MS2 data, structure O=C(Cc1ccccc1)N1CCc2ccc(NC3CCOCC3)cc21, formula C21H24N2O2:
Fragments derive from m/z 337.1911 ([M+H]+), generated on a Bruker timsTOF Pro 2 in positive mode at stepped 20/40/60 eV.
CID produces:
253.1344 999 C16H17N2O+
135.0921 887 C8H11N2+
265.1342 792 C17H17N2O+
337.1917 720 C21H25N2O2+
147.0922 350 C9H11N2+
91.0550 246 C7H7+
133.0763 171 C8H9N2+
134.0841 142 C8H10N2+
118.0657 100 C8H8N+
237.1391 68 C16H17N2+
120.0808 63 C8H10N+
119.0727 60 C8H9N+
219.1499 48 C13H19N2O+
132.0689 44 C8H8N2+
106.0660 24 C7H8N+
CCS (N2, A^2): 190.2
